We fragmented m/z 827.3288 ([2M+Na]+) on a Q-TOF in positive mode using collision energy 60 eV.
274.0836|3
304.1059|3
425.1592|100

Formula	C23H22N4O3
Fragments	425.1592 C23H22N4NaO3+, 304.1059 C16H15N3NaO2+
Smiles	O=C(NC(CC(=O)N1CCc2nc[nH]c(=O)c2C1)c1ccccc1)c1ccccc1
